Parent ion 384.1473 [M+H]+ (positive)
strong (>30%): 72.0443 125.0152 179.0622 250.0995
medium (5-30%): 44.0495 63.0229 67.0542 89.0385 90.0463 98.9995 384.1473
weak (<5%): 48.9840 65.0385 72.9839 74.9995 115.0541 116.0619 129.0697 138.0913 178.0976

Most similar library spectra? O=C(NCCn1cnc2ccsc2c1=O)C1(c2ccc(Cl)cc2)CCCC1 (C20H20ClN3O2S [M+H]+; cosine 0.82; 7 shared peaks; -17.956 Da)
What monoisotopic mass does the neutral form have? 383.1401
Formula: C21H22ClN3O2
Major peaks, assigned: 250.0995 C14H17ClNO+; 179.0622 C11H12Cl+; 125.0152 C7H6Cl+; 89.0385 C7H5+; 72.0443 C3H6NO+
Hallmark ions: 125.0152 = chlorobenzyl
Contained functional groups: amide; benzene ring; furan; pyrazole; aryl chloride
Deduced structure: O=C(NCCn1cc(-c2ccco2)cn1)C1(c2ccc(Cl)cc2)CCCC1
Instrument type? Orbitrap ID-X, MSn scans merged into one pseudo-MS2
CE: merged NCE 20/30/40/60
